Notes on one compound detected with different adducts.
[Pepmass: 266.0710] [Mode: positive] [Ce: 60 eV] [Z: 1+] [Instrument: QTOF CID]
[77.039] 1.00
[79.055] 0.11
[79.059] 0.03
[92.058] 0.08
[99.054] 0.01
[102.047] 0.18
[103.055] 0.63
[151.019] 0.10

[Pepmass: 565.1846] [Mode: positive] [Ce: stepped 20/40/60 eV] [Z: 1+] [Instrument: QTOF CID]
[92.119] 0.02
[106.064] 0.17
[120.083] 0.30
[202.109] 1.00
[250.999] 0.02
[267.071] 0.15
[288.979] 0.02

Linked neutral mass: 282.0903 from 266.0710 as [M+H-NH3]+, 282.0887 from 565.1846 as [2M+H]+
What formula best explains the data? C10H14N6O2S. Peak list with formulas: from the [M+H-NH3]+ precursor, 151.019 C8H7OS+, 103.055 C8H7+, 102.047 C8H6+, 79.055 C6H7+, 77.039 C6H5+. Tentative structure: CC(N)c1ccc(S(=O)(=O)Nc2nnn(C)n2)cc1. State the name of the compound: 4-(1-aminoethyl)-N-(2-methyl-2H-1,2,3,4-tetrazol-5-yl)benzene-1-sulfonamide.
